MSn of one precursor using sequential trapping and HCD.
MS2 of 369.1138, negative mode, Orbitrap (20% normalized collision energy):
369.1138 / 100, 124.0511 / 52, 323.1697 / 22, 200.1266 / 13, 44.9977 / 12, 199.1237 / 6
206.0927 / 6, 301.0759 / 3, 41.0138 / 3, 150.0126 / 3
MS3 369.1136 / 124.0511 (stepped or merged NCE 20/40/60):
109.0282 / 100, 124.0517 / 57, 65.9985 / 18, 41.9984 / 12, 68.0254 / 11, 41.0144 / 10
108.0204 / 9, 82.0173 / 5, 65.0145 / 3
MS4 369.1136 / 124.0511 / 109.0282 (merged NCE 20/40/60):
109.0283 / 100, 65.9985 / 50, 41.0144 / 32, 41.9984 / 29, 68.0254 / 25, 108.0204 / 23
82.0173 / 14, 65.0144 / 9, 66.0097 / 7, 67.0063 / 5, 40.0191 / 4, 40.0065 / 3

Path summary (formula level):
C17H17N6O2S-, minus C12H11N3OS gives C5H6N3O-, minus CH3 gives C4H3N3O-
adduct: [M-H]-
formula: C17H18N6O2S
smiles: COc1cc(NC(=O)C2CCCN(c3ncnc4sccc34)C2)ncn1
